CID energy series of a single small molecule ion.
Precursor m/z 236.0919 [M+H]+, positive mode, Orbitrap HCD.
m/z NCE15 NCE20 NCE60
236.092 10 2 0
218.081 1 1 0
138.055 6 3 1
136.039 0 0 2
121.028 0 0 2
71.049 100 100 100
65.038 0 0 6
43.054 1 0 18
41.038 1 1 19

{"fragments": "71.049 C4H7O+, 43.054 C3H7+, 41.038 C3H5+", "formula": "C12H13NO4", "smiles": "O=C(O)c1cccc(NC(=O)C2CCCO2)c1"}
